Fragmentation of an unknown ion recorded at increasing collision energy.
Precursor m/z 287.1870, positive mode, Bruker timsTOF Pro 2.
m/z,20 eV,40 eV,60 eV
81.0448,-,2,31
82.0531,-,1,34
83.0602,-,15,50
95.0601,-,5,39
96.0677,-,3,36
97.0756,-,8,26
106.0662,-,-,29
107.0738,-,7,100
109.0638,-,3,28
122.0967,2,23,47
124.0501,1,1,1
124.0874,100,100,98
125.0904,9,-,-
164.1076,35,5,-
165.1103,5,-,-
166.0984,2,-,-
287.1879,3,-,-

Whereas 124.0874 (C6H10N3+) is the most intense fragment under gentle conditions, 107.0738 (C7H9N+) prevails under harsh ones.
adduct: [M+H]+
formula: C16H22N4O
smiles: Cc1c(C)cccc1NC(=O)CC(C)Nc1cnn(C)c1
